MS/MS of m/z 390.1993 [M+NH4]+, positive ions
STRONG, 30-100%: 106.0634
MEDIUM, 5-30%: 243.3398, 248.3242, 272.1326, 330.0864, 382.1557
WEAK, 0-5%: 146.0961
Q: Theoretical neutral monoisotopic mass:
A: 372.1649
Q: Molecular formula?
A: C21H22F2N2O2
Q: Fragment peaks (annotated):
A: 106.0634 C7H8N+
Q: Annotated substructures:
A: amide; benzene ring; aryl fluoride
Q: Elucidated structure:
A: CC(=O)Nc1ccc(CNC(=O)C2(c3cc(F)cc(F)c3)CCCC2)cc1
Q: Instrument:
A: Bruker timsTOF Pro 2
Q: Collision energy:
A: 40 eV
Q: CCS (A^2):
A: 267.1
